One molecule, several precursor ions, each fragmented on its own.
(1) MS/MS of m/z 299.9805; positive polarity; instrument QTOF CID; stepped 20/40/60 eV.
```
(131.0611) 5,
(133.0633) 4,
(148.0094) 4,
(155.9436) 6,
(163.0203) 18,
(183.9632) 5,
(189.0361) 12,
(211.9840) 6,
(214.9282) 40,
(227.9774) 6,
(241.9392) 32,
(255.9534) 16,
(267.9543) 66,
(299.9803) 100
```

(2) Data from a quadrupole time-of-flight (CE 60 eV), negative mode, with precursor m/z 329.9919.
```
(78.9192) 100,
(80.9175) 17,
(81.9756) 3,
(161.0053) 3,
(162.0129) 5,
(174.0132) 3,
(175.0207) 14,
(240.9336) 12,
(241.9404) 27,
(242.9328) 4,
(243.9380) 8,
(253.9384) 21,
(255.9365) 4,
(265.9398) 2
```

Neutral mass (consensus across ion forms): 330.9994 from 299.9805 as [M+H-CH3OH]+, 330.9992 from 329.9919 as [M-H]-
Formula: C11H14BrN3O2S
Fragments: from the [M+H-CH3OH]+ precursor, 267.9543 C9H7BrN3S+, 255.9534 C8H7BrN3S+, 241.9392 C7H5BrN3S+, 189.0361 C9H7N3S+, 148.0094 C7H4N2S+
Smiles: c1c(Br)c(C)nc2[nH]c(SCC(OC)OC)nc12
